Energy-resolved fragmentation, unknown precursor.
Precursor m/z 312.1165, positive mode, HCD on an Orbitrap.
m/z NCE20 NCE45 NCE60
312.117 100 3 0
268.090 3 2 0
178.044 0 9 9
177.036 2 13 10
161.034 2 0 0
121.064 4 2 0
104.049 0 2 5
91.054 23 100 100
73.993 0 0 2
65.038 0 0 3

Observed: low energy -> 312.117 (C17H18N3OS+) base peak; high energy -> 91.054 (C7H7+) base peak.
- Precursor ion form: [M+H]+
- Which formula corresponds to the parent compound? C17H17N3OS
- 2D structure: OCCn1c(SCc2ccccc2)nnc1-c1ccccc1
